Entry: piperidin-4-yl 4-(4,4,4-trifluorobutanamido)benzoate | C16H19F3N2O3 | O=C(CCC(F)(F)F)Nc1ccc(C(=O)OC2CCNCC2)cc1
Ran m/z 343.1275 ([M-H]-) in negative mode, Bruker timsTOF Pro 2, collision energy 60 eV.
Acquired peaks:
```text
91.043[100.0];
92.051[17.1];
100.021[30.5];
102.035[73.0];
126.035[46.5];
127.043[12.4];
128.051[44.2];
135.032[31.7];
146.025[36.7];
154.030[6.4];
156.044[8.8];
172.040[27.4];
176.050[12.1];
176.053[8.2];
204.103[10.1];
255.115[11.8]
```
CCS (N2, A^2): 188.1
